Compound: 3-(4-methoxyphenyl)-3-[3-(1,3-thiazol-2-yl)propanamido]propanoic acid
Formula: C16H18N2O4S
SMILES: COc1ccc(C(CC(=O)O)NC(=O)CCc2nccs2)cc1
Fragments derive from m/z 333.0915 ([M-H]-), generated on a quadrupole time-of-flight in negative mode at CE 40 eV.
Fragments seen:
194.0824 | 294
155.0284 | 1000
137.0165 | 62
133.0658 | 141
128.0176 | 482
121.0406 | 446
118.0424 | 64
112.0229 | 102
110.0074 | 72
103.0548 | 100
97.0413 | 27
94.0304 | 39
83.9917 | 84
74.0076 | 433
CCS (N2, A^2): 185.3
